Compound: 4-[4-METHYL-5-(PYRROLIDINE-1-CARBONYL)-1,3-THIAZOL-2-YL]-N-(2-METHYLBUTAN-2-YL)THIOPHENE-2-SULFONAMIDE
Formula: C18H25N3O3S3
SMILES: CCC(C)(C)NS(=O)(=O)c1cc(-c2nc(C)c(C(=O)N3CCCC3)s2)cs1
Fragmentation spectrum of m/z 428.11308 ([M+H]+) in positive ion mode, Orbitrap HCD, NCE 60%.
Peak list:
strong (>30%): 205.93983 258.96652 286.96176
medium (5-30%): 55.05402 70.99470 72.08051 98.05969 188.97868 207.98875 217.94005 358.03516
weak (<5%): 70.06483
